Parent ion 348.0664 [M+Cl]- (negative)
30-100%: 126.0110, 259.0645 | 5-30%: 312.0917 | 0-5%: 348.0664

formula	C17H16ClN3O
precursor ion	C17H16Cl2N3O-
groups	nitrile; urea; benzene ring; aryl chloride
smiles	N#CCCN(Cc1ccccc1)C(=O)Nc1ccc(Cl)cc1
instrument	Orbitrap ID-X
collision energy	NCE 15/20/60 merged
